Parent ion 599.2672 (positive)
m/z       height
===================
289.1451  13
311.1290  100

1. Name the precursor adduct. [2M+Na]+
2. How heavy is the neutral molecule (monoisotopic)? 288.1386
3. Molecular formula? C15H17FN4O
4. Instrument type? Bruker timsTOF Pro 2
5. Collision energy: stepped 20/40/60 eV
6. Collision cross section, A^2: 230.9
